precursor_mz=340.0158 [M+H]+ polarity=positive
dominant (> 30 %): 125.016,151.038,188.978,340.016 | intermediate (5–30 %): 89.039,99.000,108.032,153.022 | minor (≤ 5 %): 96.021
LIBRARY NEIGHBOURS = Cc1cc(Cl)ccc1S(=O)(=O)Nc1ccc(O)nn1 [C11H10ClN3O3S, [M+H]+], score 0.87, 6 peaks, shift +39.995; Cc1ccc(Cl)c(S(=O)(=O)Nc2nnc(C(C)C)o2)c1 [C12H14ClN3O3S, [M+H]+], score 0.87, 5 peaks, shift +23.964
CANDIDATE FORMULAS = C13H10ClN3O4S (+1.4 ppm), C16H9ClF3NS (-3.3 ppm), C9H8F3N5O2S2 (+4.0 ppm), C15H11Cl2NO4 (+5.9 ppm), C16H12Cl2FNS (+9.9 ppm); 109 CHNOPSFCl formulas within 10 ppm
FORMULA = C13H10ClN3O4S
GROUPS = sulfonamide; benzene ring; furan; aryl chloride
SMILES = Cc1ccc(Cl)c(S(=O)(=O)Nc2nnc(-c3ccco3)o2)c1
INSTRUMENT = Bruker timsTOF Pro 2
COLLISION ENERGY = stepped 20/40/60 eV
CCS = 170.0
